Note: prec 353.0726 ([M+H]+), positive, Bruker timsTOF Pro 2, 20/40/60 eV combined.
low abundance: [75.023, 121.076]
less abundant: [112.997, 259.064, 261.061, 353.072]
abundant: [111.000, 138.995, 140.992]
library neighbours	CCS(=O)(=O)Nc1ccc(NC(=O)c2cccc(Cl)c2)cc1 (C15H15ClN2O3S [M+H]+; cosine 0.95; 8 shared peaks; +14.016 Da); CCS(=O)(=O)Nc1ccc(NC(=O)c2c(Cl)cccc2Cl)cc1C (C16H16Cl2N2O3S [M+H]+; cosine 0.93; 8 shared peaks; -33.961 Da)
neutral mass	352.0648
formula	C16H17ClN2O3S
smiles	CCS(=O)(=O)Nc1ccc(NC(=O)c2ccc(Cl)cc2)cc1C
